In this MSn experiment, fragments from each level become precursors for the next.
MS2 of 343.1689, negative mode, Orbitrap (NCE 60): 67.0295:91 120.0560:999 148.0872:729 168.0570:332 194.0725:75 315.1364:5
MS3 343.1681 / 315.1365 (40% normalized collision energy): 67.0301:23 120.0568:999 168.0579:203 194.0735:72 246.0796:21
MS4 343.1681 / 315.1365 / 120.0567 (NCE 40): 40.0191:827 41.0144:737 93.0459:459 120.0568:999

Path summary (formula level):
C17H20FN6O-, minus C2H4 gives C15H16FN6O-, minus C9H10FN3O gives C6H6N3-
{"adduct": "[M-H]-", "formula": "C17H21FN6O", "smiles": "Cc1nc(N2CCN(c3cc(C4CCC4)ncn3)CC2)[nH]c(=O)c1F", "name": "2-[4-(6-cyclobutylpyrimidin-4-yl)piperazin-1-yl]-5-fluoro-6-methyl-3,4-dihydropyrimidin-4-one"}
